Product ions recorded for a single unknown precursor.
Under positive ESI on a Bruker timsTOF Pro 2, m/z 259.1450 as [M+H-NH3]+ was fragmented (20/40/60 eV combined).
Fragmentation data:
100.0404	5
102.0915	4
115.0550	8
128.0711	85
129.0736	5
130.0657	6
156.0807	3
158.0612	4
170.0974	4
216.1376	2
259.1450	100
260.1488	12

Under [M+H-NH3]+, neutral M equals 259.1450 + 16.0193 = 275.1643 Da.
Formula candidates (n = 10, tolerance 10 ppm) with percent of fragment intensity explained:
C12H22FN3O3 -0.9 ppm, 69%
C15H21N3O2 +3.3 ppm, 87%
C8H18FN9O +8.9 ppm, 22%
C12H25N3O2S -9.0 ppm, 72%
C10H19F2N7 -9.9 ppm, 5%
Best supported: C15H21N3O2, mass error +3.3 ppm, RDBE 7.
Proposed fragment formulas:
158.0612 C10H8NO+, loss of C5H11NO
130.0657 C9H8N+, loss of C6H11NO2
128.0711 C6H10NO2+, loss of C9H9N
115.0550 C9H7+, loss of C6H12N2O2
102.0915 C5H12NO+, loss of C10H7NO
100.0404 C4H6NO2+, loss of C11H13N
Likely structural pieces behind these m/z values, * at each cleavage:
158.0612 *C(=O)NC1Cc2ccccc2C1*
130.0657 *C1Cc2ccccc2C1N
128.0711 *C(=O)N1CC(OCC)C1
115.0550 *C1Cc2ccccc2C1*
The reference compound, C1(OCC)CN(C(=O)NC2Cc3ccccc3C2N)C1, has the formula C15H21N3O2.
